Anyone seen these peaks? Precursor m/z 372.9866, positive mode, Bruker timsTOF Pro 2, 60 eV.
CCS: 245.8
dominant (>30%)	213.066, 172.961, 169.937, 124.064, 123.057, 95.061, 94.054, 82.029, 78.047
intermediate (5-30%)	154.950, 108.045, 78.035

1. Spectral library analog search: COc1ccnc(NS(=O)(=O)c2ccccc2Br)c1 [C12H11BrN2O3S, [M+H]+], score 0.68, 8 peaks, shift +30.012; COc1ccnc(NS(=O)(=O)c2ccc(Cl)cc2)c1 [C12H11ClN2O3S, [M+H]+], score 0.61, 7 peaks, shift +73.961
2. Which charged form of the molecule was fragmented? [M+H]+
3. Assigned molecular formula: C13H13BrN2O4S
4. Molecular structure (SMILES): COc1ccnc(NS(=O)(=O)c2ccc(OC)cc2Br)c1
5. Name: 2-bromo-4-methoxy-N-(4-methoxypyridin-2-yl)benzene-1-sulfonamide
